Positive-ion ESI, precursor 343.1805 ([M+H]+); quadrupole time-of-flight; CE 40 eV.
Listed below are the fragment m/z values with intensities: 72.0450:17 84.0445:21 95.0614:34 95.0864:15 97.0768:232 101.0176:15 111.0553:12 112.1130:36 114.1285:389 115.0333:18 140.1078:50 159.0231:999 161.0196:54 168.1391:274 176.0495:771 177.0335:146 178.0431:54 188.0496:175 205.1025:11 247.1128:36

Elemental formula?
C15H26N4O3S
Candidate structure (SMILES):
CCC1CCCCN1C(=O)CCNS(=O)(=O)c1cn(C)c(C)n1
